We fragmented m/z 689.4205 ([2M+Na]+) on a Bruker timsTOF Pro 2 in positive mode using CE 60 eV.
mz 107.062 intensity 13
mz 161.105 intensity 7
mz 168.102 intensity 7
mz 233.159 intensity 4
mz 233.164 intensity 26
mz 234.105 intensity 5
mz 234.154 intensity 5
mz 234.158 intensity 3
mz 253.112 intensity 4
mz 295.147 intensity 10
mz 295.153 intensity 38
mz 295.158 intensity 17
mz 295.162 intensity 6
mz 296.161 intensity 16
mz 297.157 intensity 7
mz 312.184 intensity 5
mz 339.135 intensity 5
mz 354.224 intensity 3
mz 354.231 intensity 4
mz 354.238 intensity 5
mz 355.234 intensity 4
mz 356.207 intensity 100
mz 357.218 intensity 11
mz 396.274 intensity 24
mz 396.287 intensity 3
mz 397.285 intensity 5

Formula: C17H27N5O2
Peak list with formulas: 295.153 C15H20N4NaO+; 234.158 C11H21N3NaO+; 168.102 C9H14NO2+; 161.105 C8H14N2Na+; 107.062 C6H7N2+
Substructures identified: amide, urea, pyrazole
2D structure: CC(=O)N(C1CCC1)C1CCCN(C(=O)Nc2ccnn2C)CC1
